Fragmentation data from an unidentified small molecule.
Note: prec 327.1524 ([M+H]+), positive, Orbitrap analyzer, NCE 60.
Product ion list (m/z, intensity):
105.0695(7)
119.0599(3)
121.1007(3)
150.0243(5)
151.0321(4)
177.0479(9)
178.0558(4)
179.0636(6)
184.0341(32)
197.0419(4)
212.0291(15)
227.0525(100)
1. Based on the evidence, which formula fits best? C19H22N2OS
2. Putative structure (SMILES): Cc1ccc(Sc2ccccc2C(=O)N2CCN(C)CC2)cc1
3. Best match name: 1-methyl-4-{2-[(4-methylphenyl)sulfanyl]benzoyl}piperazine
